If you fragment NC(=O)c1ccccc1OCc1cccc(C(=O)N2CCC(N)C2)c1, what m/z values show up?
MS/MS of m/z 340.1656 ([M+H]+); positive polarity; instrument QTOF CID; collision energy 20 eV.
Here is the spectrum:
MZ, relative abundance
119.0496, 51.7
136.0766, 2.2
203.1183, 100.0
211.0756, 3.4
220.1451, 9.4
323.1393, 21.8
340.1653, 42.2
